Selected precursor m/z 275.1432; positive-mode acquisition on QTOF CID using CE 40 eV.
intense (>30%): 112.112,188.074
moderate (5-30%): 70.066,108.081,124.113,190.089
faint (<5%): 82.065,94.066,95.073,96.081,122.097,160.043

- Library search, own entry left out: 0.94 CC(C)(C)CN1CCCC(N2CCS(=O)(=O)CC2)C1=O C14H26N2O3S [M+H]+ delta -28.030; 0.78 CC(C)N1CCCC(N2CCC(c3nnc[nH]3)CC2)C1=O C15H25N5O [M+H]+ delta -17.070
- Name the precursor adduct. [M+H]+
- Which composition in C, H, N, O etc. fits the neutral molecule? C12H22N2O3S
- Identify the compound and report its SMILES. CC(C)N1CCCC(N2CCS(=O)(=O)CC2)C1=O
